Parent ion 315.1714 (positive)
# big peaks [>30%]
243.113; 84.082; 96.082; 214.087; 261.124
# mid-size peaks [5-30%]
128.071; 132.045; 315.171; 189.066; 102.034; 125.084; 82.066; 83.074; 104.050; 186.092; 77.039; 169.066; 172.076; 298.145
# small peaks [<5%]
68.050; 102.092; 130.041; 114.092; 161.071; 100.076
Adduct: [M+H]+
Neutral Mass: 314.1630
Formula: C18H22N2O3
Groups: amide, nitrile, benzene ring, piperidine
Smiles: C(Oc1ccccc1C#N)C(=O)N1CCCC(OCC2CC2)C1
Name: 2-{2-[3-(cyclopropylmethoxy)piperidin-1-yl]-2-oxoethoxy}benzonitrile
Instrument: Bruker timsTOF Pro 2
Collision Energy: stepped 20/40/60 eV
Ccs: 174.0
